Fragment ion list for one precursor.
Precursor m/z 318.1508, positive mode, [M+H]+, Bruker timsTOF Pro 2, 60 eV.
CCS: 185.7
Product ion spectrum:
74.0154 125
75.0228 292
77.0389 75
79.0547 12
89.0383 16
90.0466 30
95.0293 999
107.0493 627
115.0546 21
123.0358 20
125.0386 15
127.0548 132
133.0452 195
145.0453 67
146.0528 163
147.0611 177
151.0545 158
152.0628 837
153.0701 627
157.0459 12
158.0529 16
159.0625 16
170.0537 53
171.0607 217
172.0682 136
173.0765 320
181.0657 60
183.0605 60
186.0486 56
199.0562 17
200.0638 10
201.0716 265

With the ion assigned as [M+H]+, the free molecule has mass 318.1508 - 1.0073 = 317.1435.
37 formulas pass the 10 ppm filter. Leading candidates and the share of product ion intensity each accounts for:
C11H20FN7OS +0.4 ppm, 76%
C18H20FNO3 +2.5 ppm, 99%
C16H17F2N5 -5.3 ppm, 82%
C12H21FN5O2P +5.8 ppm, 75%
C11H17F2N7O2 +7.4 ppm, 97%
Fragment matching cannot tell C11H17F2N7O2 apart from C18H20FNO3; the correct formula is C18H20FNO3 (+2.5 ppm, RDBE 9).
Taking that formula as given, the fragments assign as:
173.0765 C12H10F+, loss of C6H11NO3
153.0701 C12H9+, loss of C6H12FNO3
107.0493 C7H7O+, loss of C11H14FNO2; hydroxybenzyl
95.0293 C6H4F+, loss of C12H17NO3
75.0228 C6H3+, loss of C12H18FNO3
Substructure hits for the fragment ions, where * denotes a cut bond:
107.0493 *Cc1ccc(O*)cc1
95.0293 *c1ccc(F)cc1
Solution: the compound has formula C18H20FNO3 and SMILES CC(O)CCC(=O)NCc1ccc(Oc2ccc(F)cc2)cc1.
